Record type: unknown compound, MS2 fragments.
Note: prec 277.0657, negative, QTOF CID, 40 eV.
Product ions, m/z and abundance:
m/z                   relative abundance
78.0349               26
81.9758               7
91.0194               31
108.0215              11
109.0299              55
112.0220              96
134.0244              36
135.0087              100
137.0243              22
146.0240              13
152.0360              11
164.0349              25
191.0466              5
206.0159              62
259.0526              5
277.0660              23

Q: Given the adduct [M-H]-, what is the neutral mass? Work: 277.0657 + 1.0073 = 278.0730 Da.
We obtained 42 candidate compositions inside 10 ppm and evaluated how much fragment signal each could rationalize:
C13H14N2O3S +1.7 ppm, 100%
C10H15FN2O4S -2.4 ppm, 98%
C8H15ClN6OS +4.7 ppm, 98%
C7H15N6O2PS +5.4 ppm, 100%
C10H12F2N2O5 +5.6 ppm, 96%
Parsimony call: C13H14N2O3S (+1.7 ppm, RDBE 8) beats C7H15N6O2PS, which covers the fragments equally but needs more heteroatom kinds.
Explaining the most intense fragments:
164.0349 C8H6NO3-, loss of C5H7NS
137.0243 C7H5O3-, loss of C6H8N2S
135.0087 C7H3O3-, loss of C6H10N2S
134.0244 C7H4NO2-, loss of C6H9NOS
112.0220 C5H6NS-, loss of C8H7NO3
109.0299 C6H5O2-, loss of C7H8N2OS
91.0194 C6H3O-, loss of C7H10N2O2S
Suggested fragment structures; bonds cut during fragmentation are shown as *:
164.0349 *CNC(=O)c1ccc(O)cc1O
137.0243 *C(=O)c1ccc(O)cc1O
135.0087 *C(=O)c1ccc(O)cc1O
112.0220 *c1nc(C)c(C)s1
The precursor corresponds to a C13H14N2O3S species with structure n1c(CNC(=O)c2ccc(O)cc2O)sc(C)c1C.
